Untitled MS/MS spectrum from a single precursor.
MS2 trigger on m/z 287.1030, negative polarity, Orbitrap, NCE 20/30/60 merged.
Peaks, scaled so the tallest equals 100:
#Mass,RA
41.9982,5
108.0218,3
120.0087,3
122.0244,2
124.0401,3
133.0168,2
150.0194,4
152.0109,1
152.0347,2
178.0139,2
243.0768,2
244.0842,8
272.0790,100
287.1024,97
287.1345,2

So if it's [M-H]-, the molecule itself is 287.1030 + 1.0073 = 288.1103 Da.
5 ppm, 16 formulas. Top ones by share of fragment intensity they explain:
C10H17ClN6O2 +0.4 ppm, 99%
C9H17N6O3P +1.0 ppm, 97%
C15H16N2O4 -2.5 ppm, 100%
C8H16N8O2S -4.9 ppm, 98%
Candidate C15H16N2O4 preferred (-2.5 ppm, RDBE 9); candidates such as C10H17ClN6O2 achieve the same coverage only with more heteroatom kinds.
My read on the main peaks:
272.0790 C14H12N2O4-, loss of a methyl radical (CH3)
244.0842 C13H12N2O3-, loss of C2H3O
150.0194 C7H4NO3-, loss of C8H11NO
120.0087 C6H2NO2-, loss of C9H13NO2
41.9982 CNO-, loss of C14H15NO3; cyanate
Rough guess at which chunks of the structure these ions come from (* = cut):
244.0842 *C=C1CC2C(=O)Nc3cc(O)c(*)cc3C(=O)N2C1
What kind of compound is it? 1,4-benzodiazepines
Final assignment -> Oxotomaymycin, C15H16N2O4, CC=C1CC2C(=O)Nc3cc(O)c(OC)cc3C(=O)N2C1
